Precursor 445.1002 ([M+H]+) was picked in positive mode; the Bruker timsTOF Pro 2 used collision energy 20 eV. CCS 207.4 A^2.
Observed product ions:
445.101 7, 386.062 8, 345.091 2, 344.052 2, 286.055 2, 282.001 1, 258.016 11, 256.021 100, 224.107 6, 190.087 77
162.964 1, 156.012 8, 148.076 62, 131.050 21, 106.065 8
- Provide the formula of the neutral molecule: C20H20N4O4S2
- Structure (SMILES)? CC(=O)NC(CC(=O)Nc1ccc(S(=O)(=O)Nc2nccs2)cc1)c1ccccc1
